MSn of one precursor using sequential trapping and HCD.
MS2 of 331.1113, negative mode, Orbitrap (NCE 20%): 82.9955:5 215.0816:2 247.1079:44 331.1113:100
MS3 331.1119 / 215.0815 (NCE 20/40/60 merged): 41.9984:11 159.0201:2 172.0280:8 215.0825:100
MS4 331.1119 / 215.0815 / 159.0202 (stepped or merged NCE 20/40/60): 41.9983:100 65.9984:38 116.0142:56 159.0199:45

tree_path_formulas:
C17H19N2O3S-, minus C5H8OS gives C12H11N2O2-, minus C4H8 gives C8H3N2O2-
Selected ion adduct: [M-H]-
Neutral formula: C17H20N2O3S
Elucidated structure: CCCCC(=O)Nc1ccc(NC(=O)c2cccs2)cc1OC
Compound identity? N-[3-methoxy-4-(pentanoylamino)phenyl]thiophene-2-carboxamide
